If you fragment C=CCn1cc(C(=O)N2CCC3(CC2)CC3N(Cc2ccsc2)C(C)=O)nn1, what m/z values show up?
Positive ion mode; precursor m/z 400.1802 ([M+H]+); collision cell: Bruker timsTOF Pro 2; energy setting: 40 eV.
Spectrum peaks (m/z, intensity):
Mz 80.050 Int 4
Mz 82.065 Int 6
Mz 91.055 Int 3
Mz 97.011 Int 100
Mz 99.007 Int 4
Mz 108.045 Int 3
Mz 108.081 Int 21
Mz 110.061 Int 11
Mz 120.082 Int 3
Mz 126.038 Int 9
Mz 136.051 Int 9
Mz 165.078 Int 4
